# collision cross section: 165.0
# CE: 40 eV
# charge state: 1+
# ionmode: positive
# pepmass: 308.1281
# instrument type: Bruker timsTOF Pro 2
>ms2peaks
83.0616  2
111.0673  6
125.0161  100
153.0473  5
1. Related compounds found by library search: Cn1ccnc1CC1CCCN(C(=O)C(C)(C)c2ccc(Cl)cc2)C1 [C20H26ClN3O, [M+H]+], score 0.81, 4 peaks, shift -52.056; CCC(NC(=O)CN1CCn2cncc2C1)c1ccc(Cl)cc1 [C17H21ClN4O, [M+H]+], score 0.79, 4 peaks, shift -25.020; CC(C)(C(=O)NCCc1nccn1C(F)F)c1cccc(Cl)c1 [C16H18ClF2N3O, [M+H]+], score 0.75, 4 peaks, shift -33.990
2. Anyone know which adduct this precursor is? [M+H]+
3. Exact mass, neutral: 307.1200
4. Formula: C14H18ClN5O
5. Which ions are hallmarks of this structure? 125.0161 = chlorobenzyl
6. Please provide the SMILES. c1(C(C)(C)NC(=O)C(C)Cc2ccccc2Cl)nn[nH]n1
